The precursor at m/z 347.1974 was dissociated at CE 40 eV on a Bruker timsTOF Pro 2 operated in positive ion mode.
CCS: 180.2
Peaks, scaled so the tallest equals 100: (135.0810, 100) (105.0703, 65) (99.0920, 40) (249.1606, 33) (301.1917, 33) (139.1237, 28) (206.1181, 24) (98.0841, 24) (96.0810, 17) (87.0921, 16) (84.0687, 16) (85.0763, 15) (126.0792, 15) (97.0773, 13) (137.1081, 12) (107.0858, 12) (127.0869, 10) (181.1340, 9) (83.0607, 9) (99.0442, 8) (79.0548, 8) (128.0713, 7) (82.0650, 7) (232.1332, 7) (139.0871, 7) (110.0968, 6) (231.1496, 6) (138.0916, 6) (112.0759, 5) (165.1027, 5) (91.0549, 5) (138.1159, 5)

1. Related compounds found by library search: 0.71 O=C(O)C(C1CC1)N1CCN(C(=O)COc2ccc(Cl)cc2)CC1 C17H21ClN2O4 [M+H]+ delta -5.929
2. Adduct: [M+H]+
3. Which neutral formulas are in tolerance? C19H26N2O4 (+2.5 ppm), C17H28F2N2OS (+3.1 ppm), C15H30F3O3P (+4.8 ppm), C20H27FN2S (+6.4 ppm); 39 CHNOPSFCl formulas within 10 ppm
4. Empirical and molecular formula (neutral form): C19H26N2O4
5. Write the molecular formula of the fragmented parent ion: C19H27N2O4+
6. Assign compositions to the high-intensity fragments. 301.1917 C18H25N2O2+; 249.1606 C14H21N2O2+; 135.0810 C9H11O+; 105.0703 C8H9+; 99.0920 C5H11N2+
7. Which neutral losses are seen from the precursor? CH2O2 (formic acid (or H2O + CO)) to 301.1917
8. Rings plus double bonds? 8
9. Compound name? 2-cyclopropyl-2-{4-[2-(3,5-dimethylphenoxy)acetyl]piperazin-1-yl}acetic acid
10. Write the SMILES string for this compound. Cc1cc(C)cc(OCC(=O)N2CCN(C(C(=O)O)C3CC3)CC2)c1
